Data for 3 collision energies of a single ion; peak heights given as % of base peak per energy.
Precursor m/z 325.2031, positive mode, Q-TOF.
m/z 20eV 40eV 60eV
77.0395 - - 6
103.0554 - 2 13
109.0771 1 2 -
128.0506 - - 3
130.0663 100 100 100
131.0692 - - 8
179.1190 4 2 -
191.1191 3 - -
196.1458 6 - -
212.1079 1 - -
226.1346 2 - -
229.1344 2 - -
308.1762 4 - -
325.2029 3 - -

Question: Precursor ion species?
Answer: [M+H]+
Question: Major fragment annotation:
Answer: 130.0663 C9H8N+
Question: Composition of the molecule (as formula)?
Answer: C19H24N4O
Question: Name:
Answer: (2R,3S)-2-(1-ethyl-1H-pyrazol-4-yl)-N-[(1H-indol-7-yl)methyl]oxan-3-amine
Question: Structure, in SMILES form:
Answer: c1c(C2OCCCC2NCc2cccc3cc[nH]c23)cnn1CC
